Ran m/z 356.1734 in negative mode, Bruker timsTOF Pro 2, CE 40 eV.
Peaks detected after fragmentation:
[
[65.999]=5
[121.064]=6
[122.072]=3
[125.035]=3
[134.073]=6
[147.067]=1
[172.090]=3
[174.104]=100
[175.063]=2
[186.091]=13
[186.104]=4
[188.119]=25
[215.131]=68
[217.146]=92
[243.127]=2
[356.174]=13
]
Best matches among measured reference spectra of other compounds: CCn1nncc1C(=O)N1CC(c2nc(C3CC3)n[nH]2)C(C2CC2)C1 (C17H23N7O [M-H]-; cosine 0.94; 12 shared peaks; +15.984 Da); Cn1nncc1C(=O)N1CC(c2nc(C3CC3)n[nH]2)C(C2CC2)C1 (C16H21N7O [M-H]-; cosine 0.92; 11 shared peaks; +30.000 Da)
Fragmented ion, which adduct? [M-H]-
Formula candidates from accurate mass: C15H32FNO3S2 (-0.2 ppm), C18H23N5O3 (+1.6 ppm), C14H28FNO8 (+2.2 ppm), C16H20FN9 (-5.3 ppm), C13H32ClN5S2 (+5.3 ppm); 46 CHNOPSFCl formulas within 10 ppm
Elemental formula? C18H23N5O3
Annotated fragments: 217.146 C12H17N4-; 215.131 C12H15N4-; 188.119 C11H14N3-; 186.104 C11H12N3-; 174.104 C10H12N3-; 134.073 C7H8N3-; 121.064 C8H9O-; 65.999 C3NO-
Putative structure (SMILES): C1C(C2CC2)C(c2nc(C3CC3)n[nH]2)CN1C(=O)c1cc(OCC)no1
